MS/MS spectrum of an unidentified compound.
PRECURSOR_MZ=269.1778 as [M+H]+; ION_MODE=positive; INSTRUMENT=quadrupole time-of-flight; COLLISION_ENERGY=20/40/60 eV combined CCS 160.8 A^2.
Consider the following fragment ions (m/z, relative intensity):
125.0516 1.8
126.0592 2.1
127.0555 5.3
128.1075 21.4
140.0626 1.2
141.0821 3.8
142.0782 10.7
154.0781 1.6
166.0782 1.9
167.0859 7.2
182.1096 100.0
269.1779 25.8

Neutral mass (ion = [M+H]+): 269.1778 - 1.0073 = 268.1705 Da.
Taking C13H21FN4O from the 9 candidates at 10 ppm (+2.2 ppm error, RDBE 5).
Explaining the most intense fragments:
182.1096 C9H13FN3+, loss of morpholine (C4H9NO)
142.0782 C6H9FN3+, loss of C7H13NO
128.1075 C7H14NO+, loss of C6H8FN3
Substructure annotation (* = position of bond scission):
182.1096 *CC(C)Nc1ncnc(CC)c1F
142.0782 *Nc1ncnc(CC)c1F
128.1075 *C(C)CN1CCOCC1
Identification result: 6-ethyl-5-fluoro-N-[1-(morpholin-4-yl)propan-2-yl]pyrimidin-4-amine (C13H21FN4O) with SMILES CCc1ncnc(NC(C)CN2CCOCC2)c1F.
